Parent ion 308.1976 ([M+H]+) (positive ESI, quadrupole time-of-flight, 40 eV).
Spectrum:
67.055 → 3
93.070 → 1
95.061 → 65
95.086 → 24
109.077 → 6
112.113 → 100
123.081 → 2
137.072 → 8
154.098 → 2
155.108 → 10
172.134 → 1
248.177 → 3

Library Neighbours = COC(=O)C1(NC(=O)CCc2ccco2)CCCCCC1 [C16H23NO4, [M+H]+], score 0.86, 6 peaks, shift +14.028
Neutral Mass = 307.1896
Formula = C16H25N3O3
Smiles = COC(=O)C1(NC(=O)CCc2ccnn2C)CCCCCC1
Name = methyl 1-[3-(1-methyl-1H-pyrazol-5-yl)propanamido]cycloheptane-1-carboxylate
